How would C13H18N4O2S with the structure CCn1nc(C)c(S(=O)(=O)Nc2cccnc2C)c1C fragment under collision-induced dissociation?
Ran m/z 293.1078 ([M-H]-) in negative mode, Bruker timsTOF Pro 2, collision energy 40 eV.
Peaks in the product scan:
mass  int
94.0539  9
95.0619  17
122.0849  10
123.0931  100
158.0157  19
187.0545  30
293.1091  6
